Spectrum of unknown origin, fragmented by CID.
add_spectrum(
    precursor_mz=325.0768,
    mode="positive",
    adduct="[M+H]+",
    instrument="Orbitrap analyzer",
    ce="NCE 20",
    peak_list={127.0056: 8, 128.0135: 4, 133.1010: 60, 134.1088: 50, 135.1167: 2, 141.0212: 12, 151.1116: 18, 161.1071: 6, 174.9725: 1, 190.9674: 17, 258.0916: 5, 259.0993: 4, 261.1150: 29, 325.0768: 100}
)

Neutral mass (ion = [M+H]+): 325.0768 - 1.0073 = 324.0695 Da.
Formula: C15H17ClN2O2S, -1.2 ppm, RDBE 8 (one of 48 candidates at 5 ppm).
Fragment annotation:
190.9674 C5H4ClN2O2S+, loss of C10H14
134.1088 C10H14+, loss of C5H4ClN2O2S
133.1010 C10H13+, loss of C5H5ClN2O2S
127.0056 C5H4ClN2+, loss of C10H14O2S
Substructures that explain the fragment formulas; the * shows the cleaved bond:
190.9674 *S(=O)(=O)Nc1ccc(Cl)cn1
134.1088 *c1c(C)c(C)cc(C)c1C
133.1010 *c1c(C)c(C)cc(C)c1C
127.0056 *Nc1ccc(Cl)cn1
We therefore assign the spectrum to Cc1cc(C)c(C)c(S(=O)(=O)Nc2ccc(Cl)cn2)c1C, a compound of formula C15H17ClN2O2S.
